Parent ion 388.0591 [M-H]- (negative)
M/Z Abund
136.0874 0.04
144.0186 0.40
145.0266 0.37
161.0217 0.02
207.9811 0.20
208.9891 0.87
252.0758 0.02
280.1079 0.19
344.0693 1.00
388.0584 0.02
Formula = C15H14F3N3O4S
Fragments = 344.0693 C14H13F3N3O2S-, 208.9891 C7H4F3O2S-, 145.0266 C7H4F3-
Smiles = O=C(O)c1ccc(S(=O)(=O)Nc2cc3n(n2)CCCC3)cc1C(F)(F)F
Name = 4-({4H,5H,6H,7H-pyrazolo[1,5-a]pyridin-2-yl}sulfamoyl)-2-(trifluoromethyl)benzoic acid
Instrument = Bruker timsTOF Pro 2
Collision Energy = 20/40/60 eV combined
Ccs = 172.9
